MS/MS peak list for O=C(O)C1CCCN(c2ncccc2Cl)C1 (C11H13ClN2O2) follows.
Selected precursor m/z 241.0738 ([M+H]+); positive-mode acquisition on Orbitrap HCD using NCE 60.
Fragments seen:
mass|RA
141.0215|100
167.0372|94
130.0054|82
155.0371|45
67.0541|42
195.0685|30
153.0214|24
131.0604|21
129.0215|11
53.0386|8
65.0385|7
55.0541|7
128.0261|7
102.9703|6
